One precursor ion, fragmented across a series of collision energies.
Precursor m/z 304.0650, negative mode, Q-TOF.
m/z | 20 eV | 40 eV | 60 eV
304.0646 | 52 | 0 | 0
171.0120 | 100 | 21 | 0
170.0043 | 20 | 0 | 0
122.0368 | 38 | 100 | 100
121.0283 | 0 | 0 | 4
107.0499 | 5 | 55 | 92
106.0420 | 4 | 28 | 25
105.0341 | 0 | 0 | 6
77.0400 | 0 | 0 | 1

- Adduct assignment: [M-H]-
- Note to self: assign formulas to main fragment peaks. 171.0120 C7H7O3S-, 170.0043 C7H6O3S-, 107.0499 C7H7O-, 106.0420 C7H6O-
- Predicted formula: C15H15NO4S
- Please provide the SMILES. S(=O)(=O)(c1cc(C)ccc1O)N1CCOc2ccccc21
- Identify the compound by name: 2-(3,4-dihydro-2H-1,4-benzoxazine-4-sulfonyl)-4-methylphenol
